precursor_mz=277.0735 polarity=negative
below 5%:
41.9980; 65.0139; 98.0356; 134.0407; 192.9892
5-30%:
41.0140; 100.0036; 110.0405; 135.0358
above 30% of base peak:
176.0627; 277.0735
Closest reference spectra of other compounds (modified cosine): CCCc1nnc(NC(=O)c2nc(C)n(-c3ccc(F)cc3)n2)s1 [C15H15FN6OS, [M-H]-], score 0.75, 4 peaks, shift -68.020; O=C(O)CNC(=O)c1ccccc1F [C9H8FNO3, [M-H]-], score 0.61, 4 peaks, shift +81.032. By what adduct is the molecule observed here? [M-H]-. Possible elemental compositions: C11H15FO7 (+2.1 ppm), C12H11FN4O3 (-2.7 ppm), C10H11ClN8 (+4.5 ppm); 18 CHNOPSFCl formulas within 5 ppm. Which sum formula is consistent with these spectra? C12H11FN4O3. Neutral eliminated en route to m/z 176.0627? C3H3NO3. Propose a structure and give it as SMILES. Cc1nc(C(=O)NCC(=O)O)nn1-c1ccc(F)cc1. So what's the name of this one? 2-{[1-(4-fluorophenyl)-5-methyl-1H-1,2,4-triazol-3-yl]formamido}acetic acid. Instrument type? Orbitrap ID-X. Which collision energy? stepped or merged NCE 20/30/60.
